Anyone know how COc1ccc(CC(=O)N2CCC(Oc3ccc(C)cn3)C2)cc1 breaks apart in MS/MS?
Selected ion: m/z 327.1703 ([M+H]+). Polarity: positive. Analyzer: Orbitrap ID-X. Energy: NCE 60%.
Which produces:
162.091:4 121.064:51 110.060:32 70.065:100
